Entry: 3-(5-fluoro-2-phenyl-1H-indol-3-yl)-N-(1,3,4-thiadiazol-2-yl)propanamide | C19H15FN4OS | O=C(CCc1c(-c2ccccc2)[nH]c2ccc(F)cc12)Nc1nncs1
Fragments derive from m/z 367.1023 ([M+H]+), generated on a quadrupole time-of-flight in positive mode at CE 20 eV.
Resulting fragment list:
+++ (>30%) at m/z 102.012; 224.088.
++ (5-30%) at m/z 266.099; 367.103.
+ (<5%) at m/z 104.008.
